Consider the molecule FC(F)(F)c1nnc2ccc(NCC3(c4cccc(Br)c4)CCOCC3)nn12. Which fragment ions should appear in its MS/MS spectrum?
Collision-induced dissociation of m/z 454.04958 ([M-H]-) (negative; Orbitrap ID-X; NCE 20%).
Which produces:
78.91833 [201]
187.02303 [286]
215.04184 [176]
216.04953 [48]
239.00709 [63]
454.04977 [999]
